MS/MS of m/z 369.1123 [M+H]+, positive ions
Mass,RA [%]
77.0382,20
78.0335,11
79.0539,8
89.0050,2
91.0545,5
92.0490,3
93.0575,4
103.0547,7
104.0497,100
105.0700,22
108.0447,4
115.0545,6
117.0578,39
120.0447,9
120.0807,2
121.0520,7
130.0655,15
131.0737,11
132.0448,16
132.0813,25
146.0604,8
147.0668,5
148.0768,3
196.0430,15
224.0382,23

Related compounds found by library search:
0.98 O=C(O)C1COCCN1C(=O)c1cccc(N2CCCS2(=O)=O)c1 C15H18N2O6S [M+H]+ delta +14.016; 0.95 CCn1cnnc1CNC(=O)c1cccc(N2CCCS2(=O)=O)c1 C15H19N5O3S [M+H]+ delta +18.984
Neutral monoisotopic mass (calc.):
368.1042
Possible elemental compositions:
C14H14F2N6O4 (+1.5 ppm), C16H20N2O6S (+2.2 ppm), C12H21F5N2OS2 (+9.4 ppm); 135 CHNOPSFCl formulas within 10 ppm
Identify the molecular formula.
C16H20N2O6S
What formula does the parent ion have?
C16H21N2O6S+
Assign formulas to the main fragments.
132.0813 C9H10N+; 117.0578 C8H7N+; 104.0497 C7H6N+
Best-matching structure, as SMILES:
C(=O)(c1cccc(N2CCCS2(=O)=O)c1)N1CC(O)CC1C(=O)OC
Instrument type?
Bruker timsTOF Pro 2
Energy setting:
60 eV
Collision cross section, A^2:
177.7
